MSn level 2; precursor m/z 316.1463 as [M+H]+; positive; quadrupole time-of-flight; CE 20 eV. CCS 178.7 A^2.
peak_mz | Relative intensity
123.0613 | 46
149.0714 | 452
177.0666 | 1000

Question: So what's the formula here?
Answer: C17H18FN3O2
Question: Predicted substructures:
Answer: amide; benzene ring; aryl fluoride
Question: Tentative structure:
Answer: Cc1ccc(CNC(=O)Cn2nc(C3CC3)ccc2=O)cc1F
